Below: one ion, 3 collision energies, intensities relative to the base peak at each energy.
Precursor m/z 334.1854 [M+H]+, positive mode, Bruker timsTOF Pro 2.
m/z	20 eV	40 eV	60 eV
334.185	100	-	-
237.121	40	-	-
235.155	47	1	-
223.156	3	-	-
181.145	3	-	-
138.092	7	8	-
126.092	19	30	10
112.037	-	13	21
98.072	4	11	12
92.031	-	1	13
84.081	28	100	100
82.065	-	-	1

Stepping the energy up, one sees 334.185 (C14H23F3N5O+) lose its lead to 84.081 (C5H10N+).
Can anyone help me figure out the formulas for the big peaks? 237.121 C10H16F3N2O+, 235.155 C12H19N4O+, 126.092 C7H12NO+, 112.037 C3H5F3N+, 98.072 C4H8N3+, 92.031 C3H4F2N+, 84.081 C5H10N+
Candidate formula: C14H22F3N5O
Report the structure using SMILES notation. C(NCCC(=O)N1CCCC(n2nc(C)nc2C)C1)C(F)(F)F
